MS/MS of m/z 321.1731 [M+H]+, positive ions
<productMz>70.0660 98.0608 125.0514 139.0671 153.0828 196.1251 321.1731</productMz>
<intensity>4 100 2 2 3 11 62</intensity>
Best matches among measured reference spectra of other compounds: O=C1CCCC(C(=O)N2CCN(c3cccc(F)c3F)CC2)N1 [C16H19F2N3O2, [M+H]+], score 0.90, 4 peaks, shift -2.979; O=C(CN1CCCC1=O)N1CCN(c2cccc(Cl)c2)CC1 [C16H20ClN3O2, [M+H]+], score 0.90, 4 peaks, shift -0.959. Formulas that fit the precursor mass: C13H22F2N4O3 (-0.5 ppm), C16H21FN4O2 (+3.0 ppm), C10H23F3N4O4 (-4.1 ppm), C17H30Cl2O (-4.8 ppm), C9H18F2N10O (+7.8 ppm); 29 CHNOPSFCl formulas within 10 ppm. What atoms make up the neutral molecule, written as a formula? C16H21FN4O2. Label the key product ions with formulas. 196.1251 C10H15FN3+; 98.0608 C5H8NO+; 70.0660 C4H8N+. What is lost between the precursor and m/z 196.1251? C6H7NO2. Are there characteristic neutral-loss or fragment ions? 70.0660 = pyrrolinium (proline/pyrrolidine immonium). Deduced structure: CN1C(=O)CCC1C(=O)N1CCCN(c2ncccc2F)CC1. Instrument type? Bruker timsTOF Pro 2. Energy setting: 20/40/60 eV combined. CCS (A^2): 167.0.
